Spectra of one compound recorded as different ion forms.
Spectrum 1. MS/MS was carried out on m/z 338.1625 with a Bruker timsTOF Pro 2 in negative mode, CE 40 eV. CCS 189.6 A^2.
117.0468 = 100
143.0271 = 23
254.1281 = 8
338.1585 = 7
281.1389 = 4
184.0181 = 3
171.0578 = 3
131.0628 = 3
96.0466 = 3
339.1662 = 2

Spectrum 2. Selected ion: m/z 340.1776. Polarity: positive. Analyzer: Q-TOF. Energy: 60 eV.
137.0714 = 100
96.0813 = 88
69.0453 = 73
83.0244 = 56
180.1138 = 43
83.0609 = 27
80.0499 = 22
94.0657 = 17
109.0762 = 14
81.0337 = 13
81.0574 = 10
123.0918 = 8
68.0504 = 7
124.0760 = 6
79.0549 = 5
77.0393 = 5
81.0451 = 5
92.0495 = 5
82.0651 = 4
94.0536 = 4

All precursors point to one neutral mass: 339.1698 from 338.1625 as [M-H]-; 339.1703 from 340.1776 as [M+H]+.
Which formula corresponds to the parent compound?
C18H21N5O2
Major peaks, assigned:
from the [M-H]- precursor, 171.0578 C10H7N2O-; 143.0271 C8H3N2O-; 131.0628 C8H7N2-; 117.0468 C7H5N2-
SMILES:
Cc1noc(C2CCN(CCC(=O)Nc3ccccc3C#N)CC2)n1
